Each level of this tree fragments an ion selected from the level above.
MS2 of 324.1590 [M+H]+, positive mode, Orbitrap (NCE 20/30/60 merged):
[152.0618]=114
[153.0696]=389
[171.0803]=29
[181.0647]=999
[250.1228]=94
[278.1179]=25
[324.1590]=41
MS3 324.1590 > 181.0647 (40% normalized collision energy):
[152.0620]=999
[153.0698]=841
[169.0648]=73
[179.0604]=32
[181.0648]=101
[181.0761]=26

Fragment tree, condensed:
C20H22NO3+ -(C7H13NO2)-> C13H9O+
FORMULA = C20H21NO3
SMILES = CCOC(=O)C1CCCN1C(=O)c1ccc(-c2ccccc2)cc1
